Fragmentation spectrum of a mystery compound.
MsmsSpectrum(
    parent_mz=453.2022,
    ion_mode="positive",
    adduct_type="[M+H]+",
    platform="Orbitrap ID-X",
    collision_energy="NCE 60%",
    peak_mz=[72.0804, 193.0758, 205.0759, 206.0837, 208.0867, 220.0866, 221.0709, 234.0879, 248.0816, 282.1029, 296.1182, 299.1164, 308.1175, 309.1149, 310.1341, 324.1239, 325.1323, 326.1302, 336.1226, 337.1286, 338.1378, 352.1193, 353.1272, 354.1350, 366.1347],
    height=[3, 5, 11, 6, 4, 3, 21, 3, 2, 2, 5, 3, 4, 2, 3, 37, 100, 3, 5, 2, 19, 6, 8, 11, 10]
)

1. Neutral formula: C26H24N6O2
2. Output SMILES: CC(C)NC(=O)COc1cccc(-c2nc(Nc3ccc4[nH]ncc4c3)c3ccccc3n2)c1
